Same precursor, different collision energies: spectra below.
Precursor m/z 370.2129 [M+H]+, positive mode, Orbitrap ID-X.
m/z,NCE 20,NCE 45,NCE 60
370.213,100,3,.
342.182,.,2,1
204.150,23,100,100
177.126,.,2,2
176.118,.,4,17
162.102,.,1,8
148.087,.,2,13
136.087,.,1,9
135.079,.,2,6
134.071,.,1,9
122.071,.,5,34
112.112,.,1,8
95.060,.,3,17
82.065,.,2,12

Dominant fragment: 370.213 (C21H28N3O3+) at low energy, 204.150 (C12H18N3+) at high energy.
{"formula": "C21H27N3O3", "name": "Pirodavir", "smiles": "CCOC(=O)c1ccc(OCCC2CCN(c3ccc(C)nn3)CC2)cc1"}
